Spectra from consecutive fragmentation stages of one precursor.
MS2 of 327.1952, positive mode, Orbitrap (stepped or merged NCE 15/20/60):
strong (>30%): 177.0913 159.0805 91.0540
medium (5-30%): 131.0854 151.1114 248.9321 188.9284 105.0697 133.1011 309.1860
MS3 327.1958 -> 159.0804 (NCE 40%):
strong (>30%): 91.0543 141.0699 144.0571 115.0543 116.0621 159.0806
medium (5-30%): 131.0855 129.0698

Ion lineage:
C21H27O3+ -(C10H16O2)-> C11H11O+
1. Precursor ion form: [M+H]+
2. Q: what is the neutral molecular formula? C21H26O3
3. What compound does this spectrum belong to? Acitretin
4. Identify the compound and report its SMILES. COc1cc(C)c(C=CC(C)=CC=CC(C)=CC(=O)O)c(C)c1C
